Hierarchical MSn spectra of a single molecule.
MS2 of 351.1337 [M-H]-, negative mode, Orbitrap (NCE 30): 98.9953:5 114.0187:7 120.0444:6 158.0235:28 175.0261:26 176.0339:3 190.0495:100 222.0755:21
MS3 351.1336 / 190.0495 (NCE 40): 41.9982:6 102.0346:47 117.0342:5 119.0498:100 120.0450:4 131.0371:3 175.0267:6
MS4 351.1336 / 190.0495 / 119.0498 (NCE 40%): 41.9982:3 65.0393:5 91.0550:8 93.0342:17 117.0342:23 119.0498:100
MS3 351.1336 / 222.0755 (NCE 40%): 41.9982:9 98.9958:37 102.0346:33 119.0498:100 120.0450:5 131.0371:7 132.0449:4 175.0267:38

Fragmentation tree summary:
C20H19N2O4-, minus C10H11NO gives C10H8NO3-, minus C2HNO2 gives C8H7O-
C20H19N2O4-, minus C9H7N gives C11H12NO4-
- Give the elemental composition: C20H20N2O4
- Output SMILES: c1cccc(OC)c1C(=O)NC(Cc1c[nH]c2ccccc12)C(=O)OC
